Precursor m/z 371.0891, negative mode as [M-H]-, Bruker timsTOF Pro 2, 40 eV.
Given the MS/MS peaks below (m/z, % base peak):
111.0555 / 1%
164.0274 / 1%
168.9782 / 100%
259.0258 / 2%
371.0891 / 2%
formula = C16H16ClF3N4O
smiles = O=C(NC1CCNC1)c1ccc(Cn2cc(Cl)c(C(F)(F)F)n2)cc1
